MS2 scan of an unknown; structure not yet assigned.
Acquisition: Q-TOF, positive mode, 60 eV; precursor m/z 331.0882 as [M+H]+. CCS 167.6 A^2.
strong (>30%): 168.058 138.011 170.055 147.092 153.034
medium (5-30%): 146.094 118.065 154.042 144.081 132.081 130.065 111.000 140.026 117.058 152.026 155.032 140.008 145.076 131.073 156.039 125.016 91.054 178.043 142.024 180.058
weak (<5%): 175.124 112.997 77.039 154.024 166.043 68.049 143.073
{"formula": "C14H19ClN2O3S", "groups": "aniline nitrogen, sulfonamide, benzene ring, aryl chloride", "smiles": "O=S(=O)(C1COC1)N1CCCN(c2ccccc2Cl)CC1", "name": "1-(2-chlorophenyl)-4-(oxetane-3-sulfonyl)-1,4-diazepane"}
